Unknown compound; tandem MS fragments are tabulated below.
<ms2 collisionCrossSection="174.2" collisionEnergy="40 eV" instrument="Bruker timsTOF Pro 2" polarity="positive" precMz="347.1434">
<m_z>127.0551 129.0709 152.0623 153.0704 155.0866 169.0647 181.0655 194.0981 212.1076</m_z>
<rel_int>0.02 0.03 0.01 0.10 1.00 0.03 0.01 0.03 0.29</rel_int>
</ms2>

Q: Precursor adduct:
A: [M+H]+
Q: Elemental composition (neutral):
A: C18H22N2O3S
Q: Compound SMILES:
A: CN(CCc1cccc2ccccc12)C(=O)NC1CCS(=O)(=O)C1
Q: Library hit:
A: 3-(1,1-dioxo-1lambda6-thiolan-3-yl)-1-methyl-1-[2-(naphthalen-1-yl)ethyl]urea
